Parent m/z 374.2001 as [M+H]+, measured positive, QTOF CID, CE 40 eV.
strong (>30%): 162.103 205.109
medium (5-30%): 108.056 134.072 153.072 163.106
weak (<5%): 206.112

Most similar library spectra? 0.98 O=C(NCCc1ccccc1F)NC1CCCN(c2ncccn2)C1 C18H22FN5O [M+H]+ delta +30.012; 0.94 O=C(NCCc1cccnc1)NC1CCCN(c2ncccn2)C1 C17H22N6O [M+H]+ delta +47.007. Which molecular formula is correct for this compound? C19H24FN5O2. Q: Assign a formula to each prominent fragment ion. 205.109 C10H13N4O+; 153.072 C9H10FO+; 134.072 C7H8N3+. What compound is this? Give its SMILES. COc1ccc(CCNC(=O)NC2CCCN(c3ncccn3)C2)cc1F. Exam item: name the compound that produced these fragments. 3-[2-(3-fluoro-4-methoxyphenyl)ethyl]-1-[1-(pyrimidin-2-yl)piperidin-3-yl]urea.
